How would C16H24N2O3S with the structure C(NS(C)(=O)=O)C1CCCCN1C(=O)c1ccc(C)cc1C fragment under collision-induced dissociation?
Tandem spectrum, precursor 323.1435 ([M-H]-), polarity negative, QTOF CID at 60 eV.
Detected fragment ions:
ProductMz  Abund [%]  label
63.9619  9  O2S-
64.9695  3  HO2S-
78.9733  62  HNO2S-
93.9968  100  CH4NO2S-
